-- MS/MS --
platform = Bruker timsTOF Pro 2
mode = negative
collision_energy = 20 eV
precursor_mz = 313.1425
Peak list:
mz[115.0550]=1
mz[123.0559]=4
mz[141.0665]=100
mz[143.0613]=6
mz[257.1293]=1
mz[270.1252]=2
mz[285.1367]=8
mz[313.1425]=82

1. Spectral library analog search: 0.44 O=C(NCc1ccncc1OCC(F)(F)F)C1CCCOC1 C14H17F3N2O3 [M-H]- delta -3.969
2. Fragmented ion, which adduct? [M-H]-
3. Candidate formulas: C12H19FN6O3 (-1.6 ppm), C15H18N6O2 (+2.1 ppm), C10H24FN4O4P (-6.8 ppm), C11H24ClFN4O3 (-7.4 ppm), C13H28Cl2N2O2 (-9.6 ppm); 40 CHNOPSFCl formulas within 10 ppm
4. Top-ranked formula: C15H18N6O2
5. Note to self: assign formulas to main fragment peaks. 285.1367 C15H17N4O2-; 141.0665 C6H9N2O2-; 123.0559 C6H7N2O-
6. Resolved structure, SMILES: CC(NC(=O)C1CCCC(=O)N1)c1ccc(-c2nn[nH]n2)cc1
